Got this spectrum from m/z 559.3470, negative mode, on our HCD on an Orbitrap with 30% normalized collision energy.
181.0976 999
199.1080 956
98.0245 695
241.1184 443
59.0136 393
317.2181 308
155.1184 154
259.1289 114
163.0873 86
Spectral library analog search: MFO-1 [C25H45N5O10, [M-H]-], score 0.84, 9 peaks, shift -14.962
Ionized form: [M-H]-
Calculate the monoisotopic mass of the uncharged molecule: 560.3534
Candidate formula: C25H48N6O8
Natural-product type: Fatty acids; Fatty amides
Which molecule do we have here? deferoxamine
Annotated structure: CC(=O)N(O)CCCCCNC(=O)CCC(=O)N(O)CCCCCNC(=O)CCC(=O)N(O)CCCCCN
Most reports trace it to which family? Streptomycetaceae
